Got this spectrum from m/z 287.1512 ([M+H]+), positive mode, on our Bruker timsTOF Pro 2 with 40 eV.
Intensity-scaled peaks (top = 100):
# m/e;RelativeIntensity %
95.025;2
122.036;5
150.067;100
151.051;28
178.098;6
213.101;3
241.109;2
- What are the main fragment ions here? 178.098 C9H12N3O+; 151.051 C7H7N2O2+; 150.067 C7H8N3O+; 122.036 C5H4N3O+
- The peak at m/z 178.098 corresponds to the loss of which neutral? C6H7NO
- Predicted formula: C15H18N4O2
- Moieties: amide; pyridine; pyrazole
- Structure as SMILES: CCN(C(=O)c1cc2n(n1)CCCO2)c1cccnc1C
